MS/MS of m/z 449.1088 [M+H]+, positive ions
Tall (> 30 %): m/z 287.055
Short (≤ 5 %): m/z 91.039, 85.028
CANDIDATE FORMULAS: C19H16F3N6O2P (-2.1 ppm), C21H20O11 (+2.1 ppm), C15H28Cl2FN4O2PS (-3.7 ppm); 170 CHNOPSFCl formulas within 5 ppm
FORMULA: C21H20O11
FRAGMENTS: 287.055 C15H11O6+
CLASS: Flavonoid glycosides
NP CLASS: Shikimates and Phenylpropanoids; Flavonoids; Flavonols
SMILES: O=c1c(OC2OC(CO)C(O)C(O)C2O)c(-c2ccc(O)cc2)oc2cc(O)cc(O)c12
REPORTED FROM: Camellia sinensis, Phaseolus vulgaris, Ginkgo biloba and 534 more
INSTRUMENT: Orbitrap ID-X
COLLISION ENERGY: NCE 15
